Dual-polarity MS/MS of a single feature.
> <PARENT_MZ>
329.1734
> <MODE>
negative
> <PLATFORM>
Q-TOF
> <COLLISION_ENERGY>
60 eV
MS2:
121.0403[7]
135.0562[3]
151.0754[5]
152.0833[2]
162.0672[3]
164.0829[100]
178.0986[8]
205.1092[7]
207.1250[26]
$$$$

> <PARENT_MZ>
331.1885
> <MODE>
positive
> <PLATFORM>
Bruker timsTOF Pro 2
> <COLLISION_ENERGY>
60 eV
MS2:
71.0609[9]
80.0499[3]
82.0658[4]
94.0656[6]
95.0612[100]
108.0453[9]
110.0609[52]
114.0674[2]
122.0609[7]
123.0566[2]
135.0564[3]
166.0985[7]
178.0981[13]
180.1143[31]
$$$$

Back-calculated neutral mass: 330.1807 from 329.1734 as [M-H]-, 330.1812 from 331.1885 as [M+H]+.
Q: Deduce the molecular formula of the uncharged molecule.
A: C16H22N6O2
Q: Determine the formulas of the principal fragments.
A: from the [M-H]- precursor, 207.1250 C10H15N4O-, 205.1092 C10H13N4O-, 178.0986 C9H12N3O-, 164.0829 C8H10N3O-, 121.0403 C6H5N2O-
Q: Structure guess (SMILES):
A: C1(c2cc(O)nc(N(C)C)n2)CCN(C(=O)Cc2cnn(C)c2)C1
